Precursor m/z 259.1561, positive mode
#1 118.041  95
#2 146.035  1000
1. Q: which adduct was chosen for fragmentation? [M+H]+
2. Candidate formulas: C11H19FN4O2 (-1.5 ppm), C14H18N4O (+3.0 ppm), C8H20F2N4O3 (-5.9 ppm); 10 CHNOPSFCl formulas within 10 ppm
3. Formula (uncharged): C14H18N4O
4. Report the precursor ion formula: C14H19N4O+
5. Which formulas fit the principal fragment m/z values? 146.035 C7H4N3O+, 118.041 C6H4N3+
6. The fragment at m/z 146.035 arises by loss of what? C7H15N
7. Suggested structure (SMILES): CC(C)C1CCCN1C(=O)c1cnn2cccnc12
8. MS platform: Bruker timsTOF Pro 2
9. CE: 40 eV
10. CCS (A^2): 155.4
